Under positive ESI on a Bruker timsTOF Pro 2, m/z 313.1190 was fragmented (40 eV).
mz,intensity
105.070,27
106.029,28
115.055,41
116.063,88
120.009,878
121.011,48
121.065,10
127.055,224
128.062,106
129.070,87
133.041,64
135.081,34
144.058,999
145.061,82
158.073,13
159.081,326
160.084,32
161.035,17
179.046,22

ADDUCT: [M+H]+
NEUTRAL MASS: 312.1110
FORMULA: C17H16N2O4
FRAGMENTS: 159.081 C11H11O+; 144.058 C10H8O+; 133.041 C7H5N2O+; 129.070 C10H9+; 128.062 C10H8+; 127.055 C10H7+; 120.009 C6H2NO2+; 116.063 C9H8+
SMILES: COc1cccc(C2CC(O)CN2C(=O)c2ccc(C#N)o2)c1
